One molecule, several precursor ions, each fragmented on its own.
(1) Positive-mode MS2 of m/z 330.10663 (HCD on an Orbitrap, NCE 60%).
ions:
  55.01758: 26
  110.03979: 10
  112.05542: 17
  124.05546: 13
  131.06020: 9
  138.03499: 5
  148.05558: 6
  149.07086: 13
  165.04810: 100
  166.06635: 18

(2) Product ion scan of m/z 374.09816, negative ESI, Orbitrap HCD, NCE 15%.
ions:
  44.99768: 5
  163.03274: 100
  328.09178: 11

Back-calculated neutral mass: 329.0994 from 330.10663 as [M+H]+, 329.1000 from 374.09816 as [M+HCOO]-.
- Formula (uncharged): C17H16FN3OS
- Assign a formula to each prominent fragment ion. from the [M+HCOO]- precursor, 328.09178 C17H15FN3OS-; 163.03274 C8H7N2S-
- Best-matching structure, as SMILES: c1cc(F)ccc1NC(=O)CCSc1nc(C)cc(C)c1C#N
